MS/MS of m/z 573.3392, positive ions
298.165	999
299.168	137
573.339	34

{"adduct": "[2M+Na]+", "formula": "C14H21N5O", "instrument": "Bruker timsTOF Pro 2", "collision_energy": "20 eV", "ccs": "249.1"}
